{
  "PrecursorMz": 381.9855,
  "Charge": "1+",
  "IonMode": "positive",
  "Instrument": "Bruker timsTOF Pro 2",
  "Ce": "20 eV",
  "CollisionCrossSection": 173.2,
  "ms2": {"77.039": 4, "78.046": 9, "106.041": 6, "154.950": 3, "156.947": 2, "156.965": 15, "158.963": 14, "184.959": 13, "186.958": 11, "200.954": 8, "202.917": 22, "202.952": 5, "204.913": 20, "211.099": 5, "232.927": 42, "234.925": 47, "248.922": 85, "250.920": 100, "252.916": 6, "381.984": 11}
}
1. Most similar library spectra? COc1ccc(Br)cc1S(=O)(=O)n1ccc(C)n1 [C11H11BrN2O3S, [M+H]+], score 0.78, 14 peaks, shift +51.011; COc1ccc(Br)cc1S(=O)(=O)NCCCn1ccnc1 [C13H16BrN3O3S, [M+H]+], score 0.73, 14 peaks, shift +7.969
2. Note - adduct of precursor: [M+H]+
3. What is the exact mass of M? 380.9783
4. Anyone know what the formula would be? C14H12BrN3O3S
5. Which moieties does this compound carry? methoxy; benzene ring; aryl bromide
6. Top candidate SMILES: COc1ccc(Br)cc1S(=O)(=O)n1nnc2cc(C)ccc21
